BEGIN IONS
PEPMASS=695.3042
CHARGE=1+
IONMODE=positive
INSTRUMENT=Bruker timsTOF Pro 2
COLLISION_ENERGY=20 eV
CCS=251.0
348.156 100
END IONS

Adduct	[2M+H]+
Formula	C17H21N3O5
